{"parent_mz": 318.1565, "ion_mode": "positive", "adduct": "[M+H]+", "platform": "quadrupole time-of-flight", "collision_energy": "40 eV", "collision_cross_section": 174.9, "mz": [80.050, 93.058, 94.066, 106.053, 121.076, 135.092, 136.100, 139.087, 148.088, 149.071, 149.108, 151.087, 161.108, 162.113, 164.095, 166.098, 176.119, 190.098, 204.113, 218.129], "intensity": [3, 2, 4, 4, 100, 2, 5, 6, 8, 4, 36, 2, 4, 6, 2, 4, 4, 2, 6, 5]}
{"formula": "C15H19N5O3", "smiles": "CN(C)c1ccnc(C(=O)NC2COCC2Oc2cn[nH]c2)c1"}
